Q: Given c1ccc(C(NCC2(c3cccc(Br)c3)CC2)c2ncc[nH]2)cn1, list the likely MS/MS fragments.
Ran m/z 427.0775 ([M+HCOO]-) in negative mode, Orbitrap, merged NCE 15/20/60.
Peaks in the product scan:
(381.072, 100) C19H18BrN4-|(157.064, 78) C9H7N3-|(78.918, 48) Br-|(158.072, 13) C9H8N3-|(156.056, 4) C9H6N3-|(44.998, 3)|(67.030, 2) C3H3N2-.
